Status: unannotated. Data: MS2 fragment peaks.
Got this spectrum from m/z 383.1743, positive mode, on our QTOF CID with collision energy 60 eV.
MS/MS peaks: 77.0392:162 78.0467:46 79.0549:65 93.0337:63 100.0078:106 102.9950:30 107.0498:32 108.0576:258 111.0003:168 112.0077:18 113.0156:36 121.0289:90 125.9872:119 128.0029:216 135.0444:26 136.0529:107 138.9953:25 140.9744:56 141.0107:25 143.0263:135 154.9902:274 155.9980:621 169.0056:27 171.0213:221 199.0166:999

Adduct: [M+H]+
Precursor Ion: C19H28ClN2O4+
Fragments: 199.0166 C9H8ClO3+; 155.9980 C7H5ClO2+; 154.9902 C7H4ClO2+
Diagnostic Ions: 77.0392 = phenyl
Formula: C19H27ClN2O4
Groups: amide; methoxy; tertiary amine; benzene ring; piperidine; morpholine; aryl chloride
Smiles: COc1cc(C(=O)N2CCC(CN3CCOCC3)CC2)cc(Cl)c1OC
